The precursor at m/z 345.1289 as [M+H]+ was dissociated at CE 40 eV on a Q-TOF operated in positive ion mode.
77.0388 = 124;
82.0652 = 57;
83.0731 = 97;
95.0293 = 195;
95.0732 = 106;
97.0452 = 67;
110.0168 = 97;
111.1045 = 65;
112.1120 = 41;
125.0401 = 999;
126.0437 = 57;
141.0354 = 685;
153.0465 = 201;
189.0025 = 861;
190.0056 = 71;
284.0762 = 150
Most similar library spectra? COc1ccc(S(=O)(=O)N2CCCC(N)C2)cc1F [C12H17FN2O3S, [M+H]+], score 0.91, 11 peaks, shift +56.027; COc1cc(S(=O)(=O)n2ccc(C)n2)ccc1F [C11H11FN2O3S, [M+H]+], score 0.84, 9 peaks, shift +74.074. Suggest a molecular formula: C15H21FN2O4S. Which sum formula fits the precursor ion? C15H22FN2O4S+. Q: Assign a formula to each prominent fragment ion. 284.0762 C13H15FNO3S+; 189.0025 C7H6FO3S+; 125.0401 C7H6FO+; 95.0293 C6H4F+; 77.0388 C6H5+. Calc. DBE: 6. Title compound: 2-[1-(3-fluoro-4-methoxybenzenesulfonyl)azepan-4-yl]acetamide. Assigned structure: C1CCN(S(=O)(=O)c2ccc(OC)c(F)c2)CCC1CC(N)=O.
